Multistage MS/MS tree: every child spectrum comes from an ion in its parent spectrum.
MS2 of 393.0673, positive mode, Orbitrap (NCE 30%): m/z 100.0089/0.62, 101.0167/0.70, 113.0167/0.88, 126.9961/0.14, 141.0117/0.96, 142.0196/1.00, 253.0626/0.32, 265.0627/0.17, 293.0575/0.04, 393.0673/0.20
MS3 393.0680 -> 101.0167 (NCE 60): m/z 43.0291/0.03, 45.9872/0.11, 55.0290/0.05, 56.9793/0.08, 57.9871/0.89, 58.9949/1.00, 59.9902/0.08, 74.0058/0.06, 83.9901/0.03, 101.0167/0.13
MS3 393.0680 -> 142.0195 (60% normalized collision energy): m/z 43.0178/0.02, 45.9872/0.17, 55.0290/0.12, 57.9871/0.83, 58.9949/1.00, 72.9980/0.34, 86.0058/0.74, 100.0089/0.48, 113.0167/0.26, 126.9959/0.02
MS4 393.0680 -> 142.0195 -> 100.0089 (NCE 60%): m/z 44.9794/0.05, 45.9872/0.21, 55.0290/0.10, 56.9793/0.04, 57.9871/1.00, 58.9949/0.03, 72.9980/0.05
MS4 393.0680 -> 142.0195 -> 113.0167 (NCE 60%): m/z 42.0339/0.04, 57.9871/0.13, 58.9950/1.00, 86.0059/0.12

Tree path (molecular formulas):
C18H18ClN2O4S+ -(C15H13ClO4)-> C3H5N2S+
C18H18ClN2O4S+ -(C13H12ClO3)-> C5H6N2OS+ -(C2H2O)-> C3H4N2S+
C18H18ClN2O4S+ -(C13H12ClO3)-> C5H6N2OS+ -(CHO)-> C4H5N2S+
ADDUCT: [M+H]+
FORMULA: C18H17ClN2O4S
SMILES: CCCCc1cc(=O)oc2cc(OCC(=O)Nc3nccs3)c(Cl)cc12
